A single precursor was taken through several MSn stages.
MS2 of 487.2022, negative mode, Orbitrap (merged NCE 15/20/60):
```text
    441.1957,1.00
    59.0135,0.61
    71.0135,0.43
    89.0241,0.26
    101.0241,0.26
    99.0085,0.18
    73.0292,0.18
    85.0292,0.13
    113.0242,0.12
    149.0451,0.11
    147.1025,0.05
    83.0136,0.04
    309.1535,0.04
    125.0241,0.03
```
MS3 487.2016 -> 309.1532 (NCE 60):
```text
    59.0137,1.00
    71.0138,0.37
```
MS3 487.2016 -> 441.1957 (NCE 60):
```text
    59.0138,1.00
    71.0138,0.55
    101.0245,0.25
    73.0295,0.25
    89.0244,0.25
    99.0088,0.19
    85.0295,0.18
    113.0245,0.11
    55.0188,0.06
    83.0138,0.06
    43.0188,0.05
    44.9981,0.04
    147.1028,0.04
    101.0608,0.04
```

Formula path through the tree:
C19H35O14- -(C6H10O6)-> C13H25O8-
C19H35O14- -(CH2O2)-> C18H33O12-
adduct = [M+HCOO]-
formula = C18H34O12
class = Lipids and lipid-like molecules > Fatty Acyls > Fatty acyl glycosides
smiles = OC1C(O)C(COC2OCC(O)(CO)C2O)OC(OCCC(O)(CO)C(C)C)C1O
